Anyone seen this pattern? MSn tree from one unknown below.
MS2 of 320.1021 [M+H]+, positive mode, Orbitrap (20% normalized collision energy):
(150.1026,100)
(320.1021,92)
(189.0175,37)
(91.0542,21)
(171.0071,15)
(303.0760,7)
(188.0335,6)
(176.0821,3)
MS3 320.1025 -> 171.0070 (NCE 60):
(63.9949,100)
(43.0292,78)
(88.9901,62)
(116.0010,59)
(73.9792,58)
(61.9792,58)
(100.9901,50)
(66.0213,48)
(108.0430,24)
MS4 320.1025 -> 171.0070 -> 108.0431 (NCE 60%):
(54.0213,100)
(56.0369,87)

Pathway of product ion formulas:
C13H15ClN7O+ -(C8H11N3)-> C5H4ClN4O+ -(CClO)-> C4H4N4+
{"formula": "C13H14ClN7O", "class": "Diazines / Pyrazines", "smiles": "NC(=NCc1ccccc1)NC(=O)c1nc(Cl)c(N)nc1N", "name": "Benzamil"}
